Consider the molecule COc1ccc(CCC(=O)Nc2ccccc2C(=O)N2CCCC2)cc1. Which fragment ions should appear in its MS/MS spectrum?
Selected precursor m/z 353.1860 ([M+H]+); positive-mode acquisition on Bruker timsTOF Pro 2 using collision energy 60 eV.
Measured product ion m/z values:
72.0808 24
77.0389 11
78.0464 8
91.0543 10
92.0499 15
106.0419 3
120.0451 40
121.0652 100
Collision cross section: 180.5
